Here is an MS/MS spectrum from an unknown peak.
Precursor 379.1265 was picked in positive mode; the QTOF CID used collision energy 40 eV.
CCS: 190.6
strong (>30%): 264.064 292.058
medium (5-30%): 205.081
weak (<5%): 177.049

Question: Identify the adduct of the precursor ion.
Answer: [M+H]+
Question: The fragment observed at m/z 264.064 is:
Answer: C12H14N3S2+
Question: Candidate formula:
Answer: C17H22N4O2S2
Question: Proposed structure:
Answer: CC(Sc1nc(N)c2c3c(sc2n1)CCCC3)C(=O)N1CCOCC1
